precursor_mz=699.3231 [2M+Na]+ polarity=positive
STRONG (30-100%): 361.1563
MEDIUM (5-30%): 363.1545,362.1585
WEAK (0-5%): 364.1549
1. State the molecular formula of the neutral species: C17H26N2O3S
2. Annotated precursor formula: C34H52N4NaO6S2+
3. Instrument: Bruker timsTOF Pro 2
4. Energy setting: 40 eV
5. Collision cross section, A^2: 266.2
